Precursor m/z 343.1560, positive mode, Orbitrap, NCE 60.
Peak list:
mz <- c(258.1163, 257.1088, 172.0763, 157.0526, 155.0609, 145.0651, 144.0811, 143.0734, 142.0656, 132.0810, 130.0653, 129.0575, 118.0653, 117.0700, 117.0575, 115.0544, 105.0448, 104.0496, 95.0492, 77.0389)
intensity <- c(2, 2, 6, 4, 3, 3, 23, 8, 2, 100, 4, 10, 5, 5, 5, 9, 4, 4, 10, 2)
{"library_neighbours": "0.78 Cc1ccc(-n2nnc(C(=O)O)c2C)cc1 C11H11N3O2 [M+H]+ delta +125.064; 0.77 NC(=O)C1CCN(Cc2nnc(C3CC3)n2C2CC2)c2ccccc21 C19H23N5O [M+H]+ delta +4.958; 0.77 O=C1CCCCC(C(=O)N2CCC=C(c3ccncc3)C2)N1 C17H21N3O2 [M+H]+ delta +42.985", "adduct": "[M+H]+", "candidate_formulas": "C18H19FN4O2 (-1.4 ppm), C9H21F2N8O2P (-1.7 ppm), C21H18N4O (+1.9 ppm), C13H22N6O3S (+3.8 ppm), C17H26O5S (-4.0 ppm); 29 CHNOPSFCl formulas within 5 ppm", "formula": "C21H18N4O", "name": "5-ethyl-N-(2-naphthyl)-1-phenyl-1H-1,2,3-triazole-4-carboxamide", "smiles": "CCc1c(C(=O)Nc2ccc3ccccc3c2)nnn1-c1ccccc1"}
